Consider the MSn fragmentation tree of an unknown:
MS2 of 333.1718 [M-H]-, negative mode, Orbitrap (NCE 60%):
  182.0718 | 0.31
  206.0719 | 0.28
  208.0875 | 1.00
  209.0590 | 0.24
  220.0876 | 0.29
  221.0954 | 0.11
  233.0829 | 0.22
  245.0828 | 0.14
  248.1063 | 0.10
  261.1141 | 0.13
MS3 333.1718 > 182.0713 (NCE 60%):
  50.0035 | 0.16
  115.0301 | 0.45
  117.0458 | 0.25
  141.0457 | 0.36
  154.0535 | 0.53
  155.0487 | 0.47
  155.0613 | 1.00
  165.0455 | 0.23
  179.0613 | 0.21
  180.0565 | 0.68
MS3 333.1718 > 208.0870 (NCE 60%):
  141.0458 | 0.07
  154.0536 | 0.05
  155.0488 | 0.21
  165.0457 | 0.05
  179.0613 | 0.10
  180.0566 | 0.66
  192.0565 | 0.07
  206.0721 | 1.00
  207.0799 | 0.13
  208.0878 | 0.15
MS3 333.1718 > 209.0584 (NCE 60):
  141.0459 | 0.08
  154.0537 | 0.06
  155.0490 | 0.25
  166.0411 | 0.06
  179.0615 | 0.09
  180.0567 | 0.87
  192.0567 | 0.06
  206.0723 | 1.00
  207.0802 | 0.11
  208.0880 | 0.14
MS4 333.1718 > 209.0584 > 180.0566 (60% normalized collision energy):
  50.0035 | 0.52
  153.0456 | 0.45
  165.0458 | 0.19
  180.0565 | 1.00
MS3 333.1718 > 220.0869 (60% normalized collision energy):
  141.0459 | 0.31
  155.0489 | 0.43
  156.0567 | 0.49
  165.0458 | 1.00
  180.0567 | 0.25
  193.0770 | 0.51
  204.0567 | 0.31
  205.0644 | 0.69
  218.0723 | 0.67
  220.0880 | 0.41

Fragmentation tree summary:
C20H21N4O- -(C7H11NO)-> C13H10N3-
C20H21N4O- -(C6H11NO)-> C14H10N3-
Empirical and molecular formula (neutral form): C20H22N4O. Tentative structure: CCc1c(C)c(C#N)c2nc3ccccc3n2c1NCC1CCCO1.
